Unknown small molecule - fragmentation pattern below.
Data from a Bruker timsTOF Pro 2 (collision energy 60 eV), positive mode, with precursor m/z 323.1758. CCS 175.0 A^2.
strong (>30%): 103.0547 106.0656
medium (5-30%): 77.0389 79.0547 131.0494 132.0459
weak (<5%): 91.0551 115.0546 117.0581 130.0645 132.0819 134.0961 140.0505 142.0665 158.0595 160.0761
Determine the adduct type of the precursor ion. [M+H]+. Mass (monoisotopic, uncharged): 322.1681. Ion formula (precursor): C20H23N2O2+. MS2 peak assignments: 131.0494 C9H7O+; 106.0656 C7H8N+; 103.0547 C8H7+. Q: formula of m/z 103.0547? C8H7+. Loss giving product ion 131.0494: C11H16N2O. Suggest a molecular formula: C20H22N2O2. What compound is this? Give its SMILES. CC(=O)NC(CC(=O)N1CCCc2ccccc21)c1ccccc1. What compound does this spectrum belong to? N-[3-oxo-1-phenyl-3-(1,2,3,4-tetrahydroquinolin-1-yl)propyl]acetamide.
